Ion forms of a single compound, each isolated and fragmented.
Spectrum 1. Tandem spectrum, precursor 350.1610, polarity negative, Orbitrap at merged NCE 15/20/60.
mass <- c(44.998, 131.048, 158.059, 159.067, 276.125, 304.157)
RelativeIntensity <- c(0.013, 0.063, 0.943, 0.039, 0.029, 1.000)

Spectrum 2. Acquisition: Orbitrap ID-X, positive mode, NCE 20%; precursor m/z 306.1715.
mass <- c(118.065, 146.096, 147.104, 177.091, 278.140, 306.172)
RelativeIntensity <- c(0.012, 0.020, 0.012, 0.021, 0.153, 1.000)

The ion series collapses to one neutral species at 305.1628 from 350.1610 as [M+HCOO]-, 305.1642 from 306.1715 as [M+H]+.
FORMULA: C18H19N5
FRAGMENTS: from the [M+HCOO]- precursor, 304.157 C18H18N5-, 159.067 C8H7N4-, 158.059 C8H6N4-
SMILES: c1cc(NCc2ccc(C3CCC3)nc2)cc(-c2ncn[nH]2)c1
